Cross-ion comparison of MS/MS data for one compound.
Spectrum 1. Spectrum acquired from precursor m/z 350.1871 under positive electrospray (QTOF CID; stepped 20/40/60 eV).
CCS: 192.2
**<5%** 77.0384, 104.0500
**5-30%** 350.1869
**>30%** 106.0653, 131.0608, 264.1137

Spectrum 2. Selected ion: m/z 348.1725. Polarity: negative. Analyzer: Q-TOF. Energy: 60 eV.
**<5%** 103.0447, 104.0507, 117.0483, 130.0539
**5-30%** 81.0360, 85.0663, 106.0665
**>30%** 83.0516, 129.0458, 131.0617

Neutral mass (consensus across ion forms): 349.1798 from 350.1871 as [M+H]+; 349.1798 from 348.1725 as [M-H]-
{"formula": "C21H23N3O2", "fragments": "from the [M+H]+ precursor, 264.1137 C16H14N3O+, 131.0608 C8H7N2+, 106.0653 C7H8N+, 77.0384 C6H5+", "smiles": "O=C(Cc1c[nH]c2ncccc12)Nc1ccc(COC2CCCC2)cc1", "name": "N-{4-[(cyclopentyloxy)methyl]phenyl}-2-{1H-pyrrolo[2,3-b]pyridin-3-yl}acetamide"}
